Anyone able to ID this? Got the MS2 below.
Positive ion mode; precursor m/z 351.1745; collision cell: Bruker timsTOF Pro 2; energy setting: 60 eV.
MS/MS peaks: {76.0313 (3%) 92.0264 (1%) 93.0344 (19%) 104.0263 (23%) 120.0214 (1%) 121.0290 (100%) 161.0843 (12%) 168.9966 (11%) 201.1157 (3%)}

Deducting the [M+H]+ adduct from the precursor gives 351.1745 - 1.0073 = 350.1672 Da.
54 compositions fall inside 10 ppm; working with C18H26N2O3S (+2.3 ppm; RDBE 7).
Reading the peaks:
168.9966 C7H5O3S+, loss of C11H22N2
161.0843 C10H11NO+, loss of C8H16NO2S
104.0263 C7H4O+, loss of C11H23N2O2S
76.0313 C6H4+, loss of C12H23N2O3S
Suggested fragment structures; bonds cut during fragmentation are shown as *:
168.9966 *C(=O)c1ccc(S(*)(=O)=O)cc1
104.0263 *C(=O)c1ccc(*)cc1
76.0313 *c1ccc(*)cc1
Everything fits CC1CN(C(=O)c2ccc(S(=O)(=O)C3CCCC3)cc2)CC(C)N1, a C18H26N2O3S molecule.
